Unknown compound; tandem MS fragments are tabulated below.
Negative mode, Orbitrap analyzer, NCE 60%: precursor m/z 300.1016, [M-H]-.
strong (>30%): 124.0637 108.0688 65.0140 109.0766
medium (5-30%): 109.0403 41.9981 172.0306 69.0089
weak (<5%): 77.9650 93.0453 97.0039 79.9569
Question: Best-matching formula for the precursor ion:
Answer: C12H18N3O4S-
Question: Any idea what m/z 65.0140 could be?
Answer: C3HN2-
Question: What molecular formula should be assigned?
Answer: C12H19N3O4S
Question: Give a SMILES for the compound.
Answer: CC(C)c1ncc(S(=O)(=O)N(CCC(=O)O)C2CC2)[nH]1
